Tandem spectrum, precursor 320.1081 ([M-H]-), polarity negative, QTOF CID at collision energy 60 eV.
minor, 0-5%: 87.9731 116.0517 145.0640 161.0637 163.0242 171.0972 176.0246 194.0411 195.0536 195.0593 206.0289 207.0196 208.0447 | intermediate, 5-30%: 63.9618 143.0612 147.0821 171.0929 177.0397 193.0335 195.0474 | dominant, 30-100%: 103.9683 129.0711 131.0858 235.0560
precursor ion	C15H18N3O3S-
formula	C15H19N3O3S
rdbe	8
smiles	CCCc1nnc(NS(=O)(=O)c2cccc3c2CCCC3)o1
